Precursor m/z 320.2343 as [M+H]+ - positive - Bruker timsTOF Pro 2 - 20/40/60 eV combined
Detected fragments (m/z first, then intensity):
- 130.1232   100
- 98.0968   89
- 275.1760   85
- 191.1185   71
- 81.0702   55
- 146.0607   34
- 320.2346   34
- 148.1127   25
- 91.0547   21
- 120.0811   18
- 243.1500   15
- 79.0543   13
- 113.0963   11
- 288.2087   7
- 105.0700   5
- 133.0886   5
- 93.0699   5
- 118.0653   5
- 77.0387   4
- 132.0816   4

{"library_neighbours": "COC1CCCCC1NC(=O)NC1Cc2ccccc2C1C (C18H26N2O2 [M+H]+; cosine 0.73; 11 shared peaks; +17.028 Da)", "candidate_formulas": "C16H34NO3P (-1.9 ppm), C18H29N3O2 (+3.3 ppm), C13H30ClN7 (+6.0 ppm), C11H26FN9O (+8.1 ppm); 10 CHNOPSFCl formulas within 10 ppm", "formula": "C18H29N3O2", "fragments": "275.1760 C16H23N2O2+; 191.1185 C11H15N2O+; 148.1127 C10H14N+; 146.0607 C9H8NO+; 130.1232 C7H16NO+; 98.0968 C6H12N+; 91.0547 C7H7+; 81.0702 C6H9+", "neutral_losses": "C2H7N (dimethylamine or ethylamine) to 275.1760", "diagnostic_ions": "91.0547 = benzyl/tropylium", "smiles": "COC1CCCCC1NC(=O)NCc1ccc(CN(C)C)cc1"}
